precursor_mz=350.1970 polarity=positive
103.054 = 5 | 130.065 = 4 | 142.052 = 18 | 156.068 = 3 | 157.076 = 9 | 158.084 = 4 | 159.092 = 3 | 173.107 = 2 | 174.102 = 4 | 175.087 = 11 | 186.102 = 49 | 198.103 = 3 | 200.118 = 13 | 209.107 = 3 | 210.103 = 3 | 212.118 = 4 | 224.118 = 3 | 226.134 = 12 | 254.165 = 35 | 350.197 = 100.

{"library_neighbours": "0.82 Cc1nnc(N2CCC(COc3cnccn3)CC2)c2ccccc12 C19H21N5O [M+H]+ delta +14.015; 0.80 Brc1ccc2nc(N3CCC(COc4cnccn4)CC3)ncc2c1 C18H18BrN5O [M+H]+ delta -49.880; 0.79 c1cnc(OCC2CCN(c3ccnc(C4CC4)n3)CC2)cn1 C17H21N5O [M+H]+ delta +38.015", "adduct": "[M+H]+", "neutral_mass": "349.1903", "formula": "C20H23N5O", "groups": "pyridine, piperidine", "smiles": "Cc1cc(C)c2ccc(N3CCC(COc4cnccn4)CC3)nc2n1", "instrument": "Orbitrap ID-X, MSn scans merged into one pseudo-MS2", "collision_energy": "merged NCE 20/40/60"}
